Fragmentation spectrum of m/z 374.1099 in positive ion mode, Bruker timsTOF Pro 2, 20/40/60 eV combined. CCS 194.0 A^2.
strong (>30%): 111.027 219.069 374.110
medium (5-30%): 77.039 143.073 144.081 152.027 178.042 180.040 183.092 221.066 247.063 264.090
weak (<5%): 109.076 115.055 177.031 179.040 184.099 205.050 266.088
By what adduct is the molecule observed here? [M+H]+
Neutral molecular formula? C19H20ClN3OS
Which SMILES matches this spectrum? Cc1nn(-c2ccc(Cl)cc2)c(C)c1CC(=O)NCCc1cccs1
